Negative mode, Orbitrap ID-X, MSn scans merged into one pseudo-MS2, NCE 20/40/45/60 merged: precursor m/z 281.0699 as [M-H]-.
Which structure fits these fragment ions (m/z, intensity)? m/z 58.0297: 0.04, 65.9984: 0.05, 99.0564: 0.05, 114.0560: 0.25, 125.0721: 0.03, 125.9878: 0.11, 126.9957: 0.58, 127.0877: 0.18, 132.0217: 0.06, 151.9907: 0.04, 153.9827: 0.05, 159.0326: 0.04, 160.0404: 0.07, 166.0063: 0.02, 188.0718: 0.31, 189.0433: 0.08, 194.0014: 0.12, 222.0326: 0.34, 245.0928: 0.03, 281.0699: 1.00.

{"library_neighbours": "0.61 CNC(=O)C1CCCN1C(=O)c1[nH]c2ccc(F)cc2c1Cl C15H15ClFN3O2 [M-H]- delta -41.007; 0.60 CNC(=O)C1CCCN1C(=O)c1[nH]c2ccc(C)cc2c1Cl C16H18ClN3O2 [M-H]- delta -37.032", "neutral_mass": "282.0771", "formula": "C13H15ClN2O3", "fragments": "222.0326 C11H9ClNO2-, 194.0014 C9H5ClNO2-, 188.0718 C11H10NO2-, 160.0404 C9H6NO2-, 127.0877 C6H11N2O-, 126.9957 C6H4ClO-, 125.9878 C6H3ClO-, 99.0564 C4H7N2O-", "smiles": "CNC(=O)C1CCCN1C(=O)c1ccc(O)c(Cl)c1"}
